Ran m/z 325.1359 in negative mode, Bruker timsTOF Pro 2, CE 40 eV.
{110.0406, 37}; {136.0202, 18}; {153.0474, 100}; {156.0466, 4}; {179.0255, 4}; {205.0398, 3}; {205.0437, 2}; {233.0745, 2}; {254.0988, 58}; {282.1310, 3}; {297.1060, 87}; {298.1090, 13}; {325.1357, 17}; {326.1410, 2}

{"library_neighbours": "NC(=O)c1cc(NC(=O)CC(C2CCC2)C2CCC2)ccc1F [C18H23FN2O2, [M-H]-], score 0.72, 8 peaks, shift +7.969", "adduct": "[M-H]-", "neutral_mass": "326.1431", "formula": "C19H19FN2O2", "precursor_ion": "C19H18FN2O2-", "fragments": "297.1060 C17H14FN2O2-; 254.0988 C16H13FNO-; 153.0474 C7H6FN2O-; 136.0202 C7H3FNO-; 110.0406 C6H5FN-", "smiles": "NC(=O)c1cc(NC(=O)C2(Cc3ccccc3)CCC2)ccc1F"}
